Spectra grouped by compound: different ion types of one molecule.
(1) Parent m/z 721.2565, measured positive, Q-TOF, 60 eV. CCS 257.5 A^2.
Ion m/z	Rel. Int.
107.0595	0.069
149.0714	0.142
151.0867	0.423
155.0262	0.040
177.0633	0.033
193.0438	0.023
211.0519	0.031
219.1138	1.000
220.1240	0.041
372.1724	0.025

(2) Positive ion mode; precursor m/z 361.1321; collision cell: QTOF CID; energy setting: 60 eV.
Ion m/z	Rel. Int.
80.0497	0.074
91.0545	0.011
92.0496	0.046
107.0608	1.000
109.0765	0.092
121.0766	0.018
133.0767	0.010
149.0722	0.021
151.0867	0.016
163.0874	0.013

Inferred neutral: 360.1246 from 721.2565 as [2M+H]+; 360.1248 from 361.1321 as [M+H]+
{"formula": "C19H21ClN2O3", "fragments": "from the [2M+H]+ precursor, 211.0519 C11H12ClO2+, 155.0262 C8H8ClO+, 151.0867 C8H11N2O+, 149.0714 C8H9N2O+, 107.0595 C6H7N2+", "smiles": "CC(=O)Nc1ccc(NC(=O)CCCOc2ccc(Cl)cc2C)cc1"}
